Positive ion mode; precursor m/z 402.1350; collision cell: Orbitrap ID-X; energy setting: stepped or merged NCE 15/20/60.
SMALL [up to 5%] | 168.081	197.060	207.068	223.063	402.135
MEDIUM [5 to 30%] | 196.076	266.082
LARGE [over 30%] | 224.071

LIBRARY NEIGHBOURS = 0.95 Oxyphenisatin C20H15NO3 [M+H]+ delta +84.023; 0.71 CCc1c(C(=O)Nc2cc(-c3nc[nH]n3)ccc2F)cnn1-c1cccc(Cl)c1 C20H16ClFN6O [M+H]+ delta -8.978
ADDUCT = [M+H]+
NEUTRAL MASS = 401.1263
FORMULA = C24H19NO5
PRECURSOR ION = C24H20NO5+
GROUPS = ester, lactam, benzene ring
SMILES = CC(=O)Oc1ccc(C2(c3ccc(OC(C)=O)cc3)C(=O)Nc3ccccc32)cc1
NAME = Oxyphenisatin acetate
